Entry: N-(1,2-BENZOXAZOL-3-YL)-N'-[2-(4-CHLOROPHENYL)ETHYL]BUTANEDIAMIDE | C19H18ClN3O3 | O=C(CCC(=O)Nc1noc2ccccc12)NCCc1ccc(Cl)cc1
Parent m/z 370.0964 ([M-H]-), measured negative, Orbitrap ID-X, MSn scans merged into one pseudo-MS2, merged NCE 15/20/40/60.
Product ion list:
98.024 (100), 133.040 (86), 41.998 (30), 236.047 (30), 70.029 (26), 125.016 (5), 218.037 (5)
